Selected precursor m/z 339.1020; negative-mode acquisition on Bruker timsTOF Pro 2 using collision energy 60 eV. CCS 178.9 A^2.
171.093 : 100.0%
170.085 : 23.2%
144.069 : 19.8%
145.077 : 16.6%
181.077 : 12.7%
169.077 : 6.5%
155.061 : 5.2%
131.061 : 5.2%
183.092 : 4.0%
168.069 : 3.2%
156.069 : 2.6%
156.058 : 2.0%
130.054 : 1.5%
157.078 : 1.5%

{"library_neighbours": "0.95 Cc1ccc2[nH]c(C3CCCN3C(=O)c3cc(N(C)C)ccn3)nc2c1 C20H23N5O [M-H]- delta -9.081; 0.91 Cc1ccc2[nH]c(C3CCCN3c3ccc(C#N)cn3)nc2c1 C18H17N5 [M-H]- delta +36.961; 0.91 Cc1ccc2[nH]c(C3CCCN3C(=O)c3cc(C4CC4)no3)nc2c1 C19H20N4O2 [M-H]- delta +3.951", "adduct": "[M-H]-", "formula": "C18H17ClN4O", "smiles": "C(=O)(c1ccc(Cl)cn1)N1CCCC1c1nc2cc(C)ccc2[nH]1"}
